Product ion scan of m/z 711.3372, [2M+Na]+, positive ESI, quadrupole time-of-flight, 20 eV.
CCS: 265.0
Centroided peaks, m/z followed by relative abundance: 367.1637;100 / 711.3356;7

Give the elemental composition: C19H24N2O4
Major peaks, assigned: 367.1637 C19H24N2NaO4+
